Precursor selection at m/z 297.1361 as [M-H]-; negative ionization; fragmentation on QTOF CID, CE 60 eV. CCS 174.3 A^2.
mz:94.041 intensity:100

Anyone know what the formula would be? C16H18N4O2
Any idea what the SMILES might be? COc1cccc(C2(NC(=O)Nc3ccnnc3)CCC2)c1
Record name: 3-[1-(3-methoxyphenyl)cyclobutyl]-1-(pyridazin-4-yl)urea
